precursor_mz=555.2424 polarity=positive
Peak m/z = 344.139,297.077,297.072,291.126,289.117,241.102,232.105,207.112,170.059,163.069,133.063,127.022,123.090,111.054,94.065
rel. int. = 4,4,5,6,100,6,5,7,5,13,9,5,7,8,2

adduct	[2M+Na]+
formula	C13H18N2O4
fragments	289.117 C13H18N2NaO4+; 133.063 C7H10NaO+; 111.054 C5H7N2O+
smiles	C(CC(=O)NCc1ocnc1C(=O)OC)CC1CC1
instrument	Bruker timsTOF Pro 2
collision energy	60 eV
ccs	227.9
